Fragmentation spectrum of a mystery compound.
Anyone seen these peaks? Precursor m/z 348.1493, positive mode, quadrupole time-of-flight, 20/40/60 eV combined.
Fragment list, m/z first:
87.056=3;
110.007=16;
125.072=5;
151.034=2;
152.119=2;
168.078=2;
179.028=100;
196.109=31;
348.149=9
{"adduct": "[M+H]+", "formula": "C16H21N5O2S", "smiles": "C1CNC(=O)N1C1CCN(C(=O)c2cc3c(C)nn(C)c3s2)CC1"}
